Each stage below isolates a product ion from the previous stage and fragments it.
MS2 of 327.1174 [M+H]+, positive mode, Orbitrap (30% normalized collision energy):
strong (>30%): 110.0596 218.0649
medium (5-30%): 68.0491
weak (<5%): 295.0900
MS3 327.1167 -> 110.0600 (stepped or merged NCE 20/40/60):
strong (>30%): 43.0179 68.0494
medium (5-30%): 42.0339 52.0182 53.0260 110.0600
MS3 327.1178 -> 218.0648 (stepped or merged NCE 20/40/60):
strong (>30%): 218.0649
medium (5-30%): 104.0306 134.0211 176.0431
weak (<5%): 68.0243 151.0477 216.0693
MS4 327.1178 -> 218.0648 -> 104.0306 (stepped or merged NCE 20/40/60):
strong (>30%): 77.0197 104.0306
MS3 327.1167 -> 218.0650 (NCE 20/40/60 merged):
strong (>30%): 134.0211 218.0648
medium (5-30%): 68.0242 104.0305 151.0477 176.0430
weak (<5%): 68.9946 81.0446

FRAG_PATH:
C13H14F3N6O+ -(C7H6F3N5)-> C6H8NO+
C13H14F3N6O+ -(C6H7NO)-> C7H7F3N5+
C13H14F3N6O+ -(C6H7NO)-> C7H7F3N5+
Neutral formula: C13H13F3N6O. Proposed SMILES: Cc1noc(C)c1CN(C)c1cc(C(F)(F)F)nc2ncnn12.
